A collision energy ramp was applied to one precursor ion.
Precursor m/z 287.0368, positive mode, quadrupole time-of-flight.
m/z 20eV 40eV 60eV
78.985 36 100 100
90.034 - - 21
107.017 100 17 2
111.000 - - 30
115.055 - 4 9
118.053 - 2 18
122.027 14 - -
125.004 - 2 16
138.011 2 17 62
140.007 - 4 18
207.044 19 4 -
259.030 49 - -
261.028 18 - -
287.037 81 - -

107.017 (C3H7O2S+) is most intense at low collision energy but is overtaken by 78.985 (CH3O2S+) at high collision energy.
Question: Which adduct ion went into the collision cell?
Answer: [M+H]+
Question: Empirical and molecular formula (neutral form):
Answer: C10H11ClN4O2S
Question: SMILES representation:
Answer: CS(=O)(=O)CCn1nnc(-c2ccc(Cl)cc2)n1
